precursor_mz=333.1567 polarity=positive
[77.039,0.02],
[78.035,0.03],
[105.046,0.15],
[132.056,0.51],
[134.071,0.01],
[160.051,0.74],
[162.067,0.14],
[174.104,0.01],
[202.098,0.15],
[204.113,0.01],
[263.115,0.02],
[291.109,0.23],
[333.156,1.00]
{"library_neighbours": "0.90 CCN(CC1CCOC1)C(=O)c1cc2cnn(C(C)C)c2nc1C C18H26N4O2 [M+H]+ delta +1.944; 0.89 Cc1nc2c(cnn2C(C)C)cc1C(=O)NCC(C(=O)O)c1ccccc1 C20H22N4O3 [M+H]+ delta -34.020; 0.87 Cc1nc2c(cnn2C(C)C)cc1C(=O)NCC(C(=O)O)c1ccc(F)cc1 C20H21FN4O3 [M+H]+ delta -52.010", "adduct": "[M+H]+", "formula": "C16H20N4O4", "fragments": "291.109 C13H15N4O4+, 160.051 C8H6N3O+, 132.056 C7H6N3+", "groups": "carboxylic acid; amide; pyridine; morpholine; pyrazole", "smiles": "Cc1nc2c(cnn2C(C)C)cc1C(=O)N1CCOC(C(=O)O)C1", "name": "4-[6-methyl-1-(propan-2-yl)-1H-pyrazolo[3,4-b]pyridine-5-carbonyl]morpholine-2-carboxylic acid", "instrument": "Bruker timsTOF Pro 2", "collision_energy": "stepped 20/40/60 eV", "ccs": "179.0"}
